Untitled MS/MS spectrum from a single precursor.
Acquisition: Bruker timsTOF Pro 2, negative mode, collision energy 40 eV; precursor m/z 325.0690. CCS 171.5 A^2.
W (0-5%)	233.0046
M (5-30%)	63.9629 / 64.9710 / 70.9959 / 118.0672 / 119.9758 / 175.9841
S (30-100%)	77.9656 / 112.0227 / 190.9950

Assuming [M-H]-, subtracting the adduct gives 325.0690 + 1.0073 = 326.0763 Da for the neutral.
Mass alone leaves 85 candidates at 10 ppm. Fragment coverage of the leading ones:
C14H18N2O3S2 +1.2 ppm, 100%
C7H15F4N4O4P -1.3 ppm, 94%
C11H19FN2O4S2 -2.3 ppm, 100%
C9H13F3N6O2S -3.1 ppm, 100%
C8H19N6O2PS2 +4.4 ppm, 100%
Parsimony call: C14H18N2O3S2 (+1.2 ppm, RDBE 7) beats C11H19FN2O4S2, which covers the fragments equally but needs more heteroatom kinds.
Explaining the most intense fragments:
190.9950 C5H7N2O2S2-, loss of C9H10O
175.9841 C5H6NO2S2-, loss of C9H11NO
118.0672 C8H8N-, loss of C6H9NO3S2
112.0227 C5H6NS-, loss of C9H11NO3S
77.9656 NO2S-, loss of C14H17NOS
64.9710 HO2S-, loss of C14H16N2OS
63.9629 O2S-, loss of C14H17N2OS
Fragment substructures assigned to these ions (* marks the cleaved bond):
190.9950 *NS(=O)(=O)c1sc(C)nc1C
175.9841 *S(=O)(=O)c1sc(C)nc1C
118.0672 *NC(*)Cc1ccccc1
112.0227 *c1sc(C)nc1C
Verdict: N-[(2R)-1-hydroxy-3-phenylpropan-2-yl]-2,4-dimethyl-1,3-thiazole-5-sulfonamide, formula C14H18N2O3S2, SMILES Cc1nc(C)c(S(=O)(=O)NC(CO)Cc2ccccc2)s1.
